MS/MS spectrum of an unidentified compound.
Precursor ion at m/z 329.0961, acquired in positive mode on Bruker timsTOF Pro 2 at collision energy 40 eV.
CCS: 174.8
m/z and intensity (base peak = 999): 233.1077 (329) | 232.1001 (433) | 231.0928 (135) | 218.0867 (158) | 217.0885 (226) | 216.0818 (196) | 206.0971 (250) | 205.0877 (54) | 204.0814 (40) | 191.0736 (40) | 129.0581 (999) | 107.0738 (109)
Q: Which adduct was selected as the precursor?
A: [M+H]+
Q: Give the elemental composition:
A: C17H16N2O3S
Q: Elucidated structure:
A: COCc1cccc(NS(=O)(=O)c2ccc3ncccc3c2)c1
Q: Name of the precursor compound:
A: N-[3-(methoxymethyl)phenyl]quinoline-6-sulfonamide
